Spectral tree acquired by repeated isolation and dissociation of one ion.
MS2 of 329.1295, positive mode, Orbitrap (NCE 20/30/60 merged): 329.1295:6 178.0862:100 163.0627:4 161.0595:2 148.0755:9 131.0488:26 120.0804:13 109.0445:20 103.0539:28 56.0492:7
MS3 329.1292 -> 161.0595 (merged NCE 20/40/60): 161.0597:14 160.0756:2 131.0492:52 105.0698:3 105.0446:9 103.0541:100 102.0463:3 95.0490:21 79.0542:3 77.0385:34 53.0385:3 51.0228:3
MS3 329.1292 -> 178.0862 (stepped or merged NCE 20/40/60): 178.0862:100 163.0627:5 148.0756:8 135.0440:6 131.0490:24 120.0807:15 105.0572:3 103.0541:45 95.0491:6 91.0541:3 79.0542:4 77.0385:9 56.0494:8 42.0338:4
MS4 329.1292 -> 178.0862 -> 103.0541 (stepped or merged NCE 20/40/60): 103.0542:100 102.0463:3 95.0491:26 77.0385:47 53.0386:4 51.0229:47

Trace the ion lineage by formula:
C18H18FN2O3+ -(C8H9FN2O)-> C10H9O2+
C18H18FN2O3+ -(C8H6FNO)-> C10H12NO2+ -(C2H5NO2)-> C8H7+
1. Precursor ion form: [M+H-H2O]+
2. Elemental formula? C18H19FN2O4
3. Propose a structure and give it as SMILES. CC(O)(CNC(=O)NCc1ccc(F)cc1)c1ccc2c(c1)OCO2
